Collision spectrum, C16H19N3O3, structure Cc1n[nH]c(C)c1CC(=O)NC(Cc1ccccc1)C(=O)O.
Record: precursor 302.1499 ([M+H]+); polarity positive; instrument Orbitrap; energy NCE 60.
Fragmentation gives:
42.034 (28) 68.049 (147) 69.057 (86) 109.076 (1000) 110.084 (68) 120.080 (79) 137.071 (41)
